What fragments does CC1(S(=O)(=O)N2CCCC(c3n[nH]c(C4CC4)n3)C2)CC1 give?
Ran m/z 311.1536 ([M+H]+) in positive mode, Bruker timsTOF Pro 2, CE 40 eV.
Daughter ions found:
# LARGE, >30%
136.087 [C7H10N3+], 191.130 [C10H15N4+]
# MEDIUM, 5-30%
110.072 [C5H8N3+], 112.022 [C5H6NS+], 123.080, 160.088 [C9H10N3+], 162.103 [C9H12N3+], 163.101, 164.116, 172.088 [C10H10N3+], 187.098, 188.107, 190.134, 204.060, 218.166, 221.087 [C10H13N4S+], 245.177, 247.192, 311.155 [C14H23N4O2S+]
# SMALL, <5%
176.119 [C10H14N3+]
Ion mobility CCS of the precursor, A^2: 168.2
